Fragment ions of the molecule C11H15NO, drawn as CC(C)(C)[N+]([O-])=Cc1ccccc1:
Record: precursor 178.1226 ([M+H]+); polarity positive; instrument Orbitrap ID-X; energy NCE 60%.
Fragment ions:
41.0386 <5%> C3H5+; 51.0229 <9%>; 53.0385 <7%>; 57.0698 <28%> C4H9+; 77.0384 <21%> C6H5+; 86.0034 <3%>; 95.0490 <100%>; 104.0494 <38%> C7H6N+; 105.0573 <7%> C7H7N+; 122.0601 <23%> C7H8NO+.
